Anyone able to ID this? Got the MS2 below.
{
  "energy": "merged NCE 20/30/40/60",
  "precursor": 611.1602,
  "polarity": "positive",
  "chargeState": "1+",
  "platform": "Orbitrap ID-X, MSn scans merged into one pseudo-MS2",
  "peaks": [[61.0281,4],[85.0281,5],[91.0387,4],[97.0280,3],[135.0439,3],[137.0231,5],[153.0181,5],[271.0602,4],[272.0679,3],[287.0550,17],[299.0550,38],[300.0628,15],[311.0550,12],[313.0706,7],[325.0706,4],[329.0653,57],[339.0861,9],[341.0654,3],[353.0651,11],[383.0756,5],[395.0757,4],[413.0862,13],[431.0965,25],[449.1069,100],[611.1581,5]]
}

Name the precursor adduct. [M+H]+
Neutral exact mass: 610.1534
Annotated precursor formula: C27H31O16+
Fragmentation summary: 449.1069 C21H21O11+, 431.0965 C21H19O10+, 329.0653 C17H13O7+, 299.0550 C16H11O6+, 287.0550 C15H11O6+
Assignment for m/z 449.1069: C21H21O11+
Which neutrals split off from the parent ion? C6H10O5 (an anhydrohexose) to 449.1069, C6H12O6 (a hexose) to 431.0965
Which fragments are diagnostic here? 153.0181 = flavonoid A-ring RDA ion (1,3A+)
From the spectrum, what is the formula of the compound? C27H30O16
Determine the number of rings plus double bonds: 13
Class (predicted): Flavonoids
Natural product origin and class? Shikimates and Phenylpropanoids > Flavonoids > Flavones
What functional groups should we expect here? phenol; alcohol; glycoside; benzene ring
Candidate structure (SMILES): O=c1cc(-c2ccc(O)c(O)c2)oc2c(C3OC(CO)C(O)C(O)C3OC3OC(CO)C(O)C(O)C3O)c(O)cc(O)c12
Which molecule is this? 2''-O-beta-L-galactopyranosylorientin
Primary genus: Trollius
